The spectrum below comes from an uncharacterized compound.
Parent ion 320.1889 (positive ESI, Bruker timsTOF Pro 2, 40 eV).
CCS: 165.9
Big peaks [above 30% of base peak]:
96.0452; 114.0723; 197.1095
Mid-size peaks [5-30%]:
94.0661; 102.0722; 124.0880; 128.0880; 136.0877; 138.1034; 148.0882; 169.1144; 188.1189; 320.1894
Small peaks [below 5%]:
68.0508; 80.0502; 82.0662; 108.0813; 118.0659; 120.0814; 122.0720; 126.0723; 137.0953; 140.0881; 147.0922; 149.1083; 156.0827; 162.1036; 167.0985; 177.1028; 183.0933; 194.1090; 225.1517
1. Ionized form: [M+H]+
2. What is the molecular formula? C16H22FN5O
3. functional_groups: tertiary amine, aniline nitrogen, pyrrolidine, pyrimidine
4. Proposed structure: Cc1cc(N(C)CC2CC(F)CN2Cc2cc(C)no2)ncn1
5. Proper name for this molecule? N-{[(2S,4S)-4-fluoro-1-[(3-methyl-1,2-oxazol-5-yl)methyl]pyrrolidin-2-yl]methyl}-N,6-dimethylpyrimidin-4-amine
